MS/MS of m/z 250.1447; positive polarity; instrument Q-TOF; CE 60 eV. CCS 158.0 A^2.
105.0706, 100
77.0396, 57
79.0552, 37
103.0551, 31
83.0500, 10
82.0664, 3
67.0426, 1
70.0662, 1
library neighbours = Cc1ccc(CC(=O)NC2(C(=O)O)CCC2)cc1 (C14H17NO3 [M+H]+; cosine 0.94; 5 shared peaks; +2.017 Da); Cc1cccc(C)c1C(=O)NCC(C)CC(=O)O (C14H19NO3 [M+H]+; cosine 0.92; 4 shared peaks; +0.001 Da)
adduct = [M+H]+
formula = C14H19NO3
diagnostic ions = 77.0396 = phenyl
groups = amide; alcohol; benzene ring
smiles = Cc1cccc(CC(=O)NCC2(O)CCOC2)c1
